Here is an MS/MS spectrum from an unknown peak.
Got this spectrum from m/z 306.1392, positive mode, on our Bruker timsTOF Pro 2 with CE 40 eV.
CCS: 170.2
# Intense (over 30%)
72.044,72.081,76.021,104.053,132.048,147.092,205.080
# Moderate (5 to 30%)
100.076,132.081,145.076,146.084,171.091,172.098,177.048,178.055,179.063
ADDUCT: [M+H]+
FORMULA: C14H19N5OS
SMILES: Cc1ccc(-n2nnnc2SC(C)C(=O)N(C)C)c(C)c1
NAME: 2-{[1-(2,4-dimethylphenyl)-1H-1,2,3,4-tetrazol-5-yl]sulfanyl}-N,N-dimethylpropanamide
